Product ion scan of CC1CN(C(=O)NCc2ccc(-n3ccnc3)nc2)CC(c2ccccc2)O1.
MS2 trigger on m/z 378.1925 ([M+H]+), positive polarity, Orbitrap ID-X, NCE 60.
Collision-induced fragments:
peak 201.0774 1.00 | peak 159.0793 0.31 | peak 174.0666 0.07 | peak 165.0662 0.06 | peak 120.0445 0.03 | peak 158.0714 0.02 | peak 151.0504 0.02
